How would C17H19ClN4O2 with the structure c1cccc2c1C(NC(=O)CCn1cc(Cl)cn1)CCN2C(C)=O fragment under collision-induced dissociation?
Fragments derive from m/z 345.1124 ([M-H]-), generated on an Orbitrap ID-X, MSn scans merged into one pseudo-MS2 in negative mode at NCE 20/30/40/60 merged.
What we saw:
41.998   10 CNO-
65.014   6 C3HN2-
73.980   8
100.991   100 C3H2ClN2-
172.028   29 C6H7ClN3O-
303.102   13 C15H16ClN4O-
345.112   5 C17H18ClN4O2-
